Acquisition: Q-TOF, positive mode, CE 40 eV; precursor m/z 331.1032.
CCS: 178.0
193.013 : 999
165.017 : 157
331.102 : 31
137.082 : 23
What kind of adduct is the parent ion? [M+H]+. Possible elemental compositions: C16H15FN4OS (+2.6 ppm), C17H24Cl2S (-5.0 ppm), C10H20ClFN4O3S (+9.3 ppm); 74 CHNOPSFCl formulas within 10 ppm. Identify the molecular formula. C16H15FN4OS. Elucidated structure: c1(F)cccc2sc(C(=O)N3CCn4c(C)nnc4C3)c(C)c12. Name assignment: 7-(4-fluoro-3-methyl-1-benzothiophene-2-carbonyl)-3-methyl-5H,6H,7H,8H-[1,2,4]triazolo[4,3-a]pyrazine.
